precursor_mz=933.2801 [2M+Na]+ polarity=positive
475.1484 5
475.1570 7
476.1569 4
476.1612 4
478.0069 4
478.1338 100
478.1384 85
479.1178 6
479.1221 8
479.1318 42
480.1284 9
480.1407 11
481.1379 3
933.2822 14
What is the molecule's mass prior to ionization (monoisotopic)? 455.1450. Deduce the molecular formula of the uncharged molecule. C22H25N5O2S2. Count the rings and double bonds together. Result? 13. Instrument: Bruker timsTOF Pro 2. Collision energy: 20 eV. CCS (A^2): 288.4.
